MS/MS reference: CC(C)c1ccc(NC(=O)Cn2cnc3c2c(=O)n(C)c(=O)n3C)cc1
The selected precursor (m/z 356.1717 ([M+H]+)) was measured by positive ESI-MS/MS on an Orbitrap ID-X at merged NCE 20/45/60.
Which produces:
81.0448 [19]
106.0652 [32] [C7H8N+]
108.0557 [10]
109.0398 [9]
124.0506 [22]
127.0504 [6]
133.0888 [7] [C9H11N+]
134.0601 [50] [C8H8NO+]
136.0507 [12]
148.1122 [28] [C10H14N+]
149.0824 [7] [C7H9N4+]
181.0722 [64] [C7H9N4O2+]
193.0724 [38] [C8H9N4O2+]
211.0830 [100]
221.0672 [65] [C9H9N4O3+]
356.1719 [51] [C18H22N5O3+]
